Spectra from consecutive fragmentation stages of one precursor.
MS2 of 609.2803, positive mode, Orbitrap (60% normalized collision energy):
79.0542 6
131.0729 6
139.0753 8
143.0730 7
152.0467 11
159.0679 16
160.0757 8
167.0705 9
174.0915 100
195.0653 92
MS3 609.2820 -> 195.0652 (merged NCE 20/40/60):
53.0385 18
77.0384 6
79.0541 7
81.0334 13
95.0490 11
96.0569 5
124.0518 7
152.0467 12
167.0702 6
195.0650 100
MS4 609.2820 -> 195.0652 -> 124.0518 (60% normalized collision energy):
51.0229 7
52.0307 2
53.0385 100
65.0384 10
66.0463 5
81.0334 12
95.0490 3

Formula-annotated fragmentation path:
C33H41N2O9+ -(C23H30N2O5)-> C10H11O4+ -(C3H3O2)-> C7H8O2+
Precursor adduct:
[M+H]+
Which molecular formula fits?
C33H40N2O9
Identify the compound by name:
reserpine
Assigned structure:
COC(=O)C1C2CC3c4[nH]c5cc(OC)ccc5c4CCN3CC2CC(OC(=O)c2cc(OC)c(OC)c(OC)c2)C1OC
